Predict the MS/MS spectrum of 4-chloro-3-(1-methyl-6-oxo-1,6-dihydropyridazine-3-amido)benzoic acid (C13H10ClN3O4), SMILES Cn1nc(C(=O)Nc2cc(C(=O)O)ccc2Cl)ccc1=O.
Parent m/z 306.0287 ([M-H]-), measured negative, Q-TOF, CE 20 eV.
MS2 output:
> 109.041|21 C5H5N2O-
> 126.012|6 C6H5ClN-
> 135.020|6 C6H3N2O2-
> 151.991|10 C7H3ClNO-
> 195.980|8 C8H3ClNO3-
> 198.043|8
> 226.063|100 C12H8N3O2-
> 234.020|62
> 270.053|31 C13H8N3O4-
> 306.029|58 C13H9ClN3O4-
